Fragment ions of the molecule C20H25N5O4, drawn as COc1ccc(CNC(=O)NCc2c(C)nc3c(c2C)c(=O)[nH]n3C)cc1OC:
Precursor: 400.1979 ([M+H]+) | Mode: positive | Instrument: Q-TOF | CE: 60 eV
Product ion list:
{118.066  0.085; 119.073  0.075; 121.076  0.051; 133.089  0.105; 146.064  0.067; 150.104  0.050; 151.076  0.161; 163.075  0.165; 175.075  0.934; 178.099  0.124; 190.098  1.000; 233.104  0.083}
